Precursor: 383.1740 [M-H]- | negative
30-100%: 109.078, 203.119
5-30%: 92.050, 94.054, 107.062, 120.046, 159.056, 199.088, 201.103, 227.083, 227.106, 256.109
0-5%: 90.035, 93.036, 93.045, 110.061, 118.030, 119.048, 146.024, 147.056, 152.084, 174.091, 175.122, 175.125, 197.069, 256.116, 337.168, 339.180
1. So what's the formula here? C20H24N4O4
2. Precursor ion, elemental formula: C20H23N4O4-
3. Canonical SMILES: Cc1nn(C)c(C)c1C(=O)Nc1cccc(C(=O)N2CCCCC2C(=O)O)c1
4. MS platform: Bruker timsTOF Pro 2
5. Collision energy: 60 eV
6. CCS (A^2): 195.2
